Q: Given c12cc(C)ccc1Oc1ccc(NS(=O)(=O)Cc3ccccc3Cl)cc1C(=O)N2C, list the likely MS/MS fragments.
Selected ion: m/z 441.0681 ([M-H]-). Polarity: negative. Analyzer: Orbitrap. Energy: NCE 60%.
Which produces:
large (> 30 %): 211.0870 [C13H11N2O-] | medium (5–30 %): 252.0897 [C15H12N2O2-] / 226.0741 / 225.0787 | small (≤ 5 %): 251.0820 [C15H11N2O2-] / 237.0660 [C14H9N2O2-] / 210.0552
